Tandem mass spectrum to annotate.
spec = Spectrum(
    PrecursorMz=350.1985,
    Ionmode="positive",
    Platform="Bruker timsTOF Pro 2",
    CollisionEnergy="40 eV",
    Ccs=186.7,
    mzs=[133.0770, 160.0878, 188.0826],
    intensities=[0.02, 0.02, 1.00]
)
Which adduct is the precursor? [M+H]+
What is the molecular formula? C20H23N5O
Proposed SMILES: c1cccc(C2CN(C(=O)c3c(C)nn4c(C)cc(C)nc34)CC2N)c1
